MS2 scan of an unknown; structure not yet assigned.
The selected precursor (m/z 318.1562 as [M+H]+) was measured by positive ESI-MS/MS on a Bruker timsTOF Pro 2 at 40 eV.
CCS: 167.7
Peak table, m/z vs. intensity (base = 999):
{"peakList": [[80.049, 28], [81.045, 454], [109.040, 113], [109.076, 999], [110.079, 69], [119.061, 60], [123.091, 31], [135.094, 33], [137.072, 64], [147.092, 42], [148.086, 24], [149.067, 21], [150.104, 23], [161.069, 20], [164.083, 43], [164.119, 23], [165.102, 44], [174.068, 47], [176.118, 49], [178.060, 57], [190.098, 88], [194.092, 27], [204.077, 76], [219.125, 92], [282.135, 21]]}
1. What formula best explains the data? C15H19N5O3
2. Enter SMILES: c1(C)cc(C(=O)NC2CCOC2c2cnn(CC)c2)nc(O)n1
